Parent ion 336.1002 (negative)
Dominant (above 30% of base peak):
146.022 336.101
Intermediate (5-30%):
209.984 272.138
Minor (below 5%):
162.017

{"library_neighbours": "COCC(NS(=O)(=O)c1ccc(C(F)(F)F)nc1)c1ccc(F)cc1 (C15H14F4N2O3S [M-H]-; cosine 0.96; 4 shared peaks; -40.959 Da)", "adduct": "[M-H]-", "candidate_formulas": "C13H18F3N3O2S (+0.9 ppm), C16H12FN7O (-3.7 ppm), C18H18ClF2NO (+8.8 ppm); 68 CHNOPSFCl formulas within 10 ppm", "formula": "C13H18F3N3O2S", "smiles": "C(CNS(=O)(=O)c1ccc(C(F)(F)F)nc1)(C1CC1)N(C)C", "instrument": "Bruker timsTOF Pro 2", "collision_energy": "stepped 20/40/60 eV", "ccs": "173.4"}
